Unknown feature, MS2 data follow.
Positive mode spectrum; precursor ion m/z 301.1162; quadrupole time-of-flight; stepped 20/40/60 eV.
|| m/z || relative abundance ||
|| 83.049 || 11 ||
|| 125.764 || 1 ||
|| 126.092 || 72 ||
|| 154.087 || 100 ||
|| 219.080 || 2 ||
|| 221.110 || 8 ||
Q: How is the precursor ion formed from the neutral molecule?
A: [M+H]+
Q: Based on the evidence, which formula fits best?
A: C14H15F3N2O2
Q: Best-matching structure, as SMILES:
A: CN(CC(=O)Nc1ccc(F)c(F)c1F)C(=O)C1CCC1
Q: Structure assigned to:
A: 2-(1-cyclobutyl-N-methylformamido)-N-(2,3,4-trifluorophenyl)acetamide
